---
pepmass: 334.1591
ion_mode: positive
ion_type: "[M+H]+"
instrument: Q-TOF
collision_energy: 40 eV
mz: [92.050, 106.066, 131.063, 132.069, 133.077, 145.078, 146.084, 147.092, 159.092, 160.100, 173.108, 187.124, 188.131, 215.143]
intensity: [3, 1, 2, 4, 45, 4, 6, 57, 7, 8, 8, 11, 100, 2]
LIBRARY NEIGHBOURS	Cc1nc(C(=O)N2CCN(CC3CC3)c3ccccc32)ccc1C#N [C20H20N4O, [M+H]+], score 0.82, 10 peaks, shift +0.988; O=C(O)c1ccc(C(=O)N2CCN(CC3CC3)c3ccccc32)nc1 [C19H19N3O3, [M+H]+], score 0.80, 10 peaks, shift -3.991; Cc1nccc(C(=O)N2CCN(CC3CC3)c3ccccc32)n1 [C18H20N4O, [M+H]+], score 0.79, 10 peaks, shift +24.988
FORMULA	C17H23N3O2S
SMILES	N#CCCCCS(=O)(=O)N1CCN(CC2CC2)c2ccccc21
